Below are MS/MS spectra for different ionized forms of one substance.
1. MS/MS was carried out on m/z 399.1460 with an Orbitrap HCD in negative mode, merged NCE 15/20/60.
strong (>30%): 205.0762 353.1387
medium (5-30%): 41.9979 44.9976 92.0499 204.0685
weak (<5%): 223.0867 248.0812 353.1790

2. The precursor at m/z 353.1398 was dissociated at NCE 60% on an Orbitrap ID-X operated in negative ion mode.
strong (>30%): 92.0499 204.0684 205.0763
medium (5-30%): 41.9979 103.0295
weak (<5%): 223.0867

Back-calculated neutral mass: 354.1478 from 399.1460 as [M+HCOO]-; 354.1471 from 353.1398 as [M-H]-.
formula: C22H18N4O
fragments: from the [M+HCOO]- precursor, 205.0762 C14H9N2-, 92.0499 C6H6N-, 41.9979 CNO-
smiles: O=C(NCCc1ccncc1)c1cc(-c2ccccn2)nc2ccccc12
name: 2-(pyridin-2-yl)-N-[2-(pyridin-4-yl)ethyl]quinoline-4-carboxamide
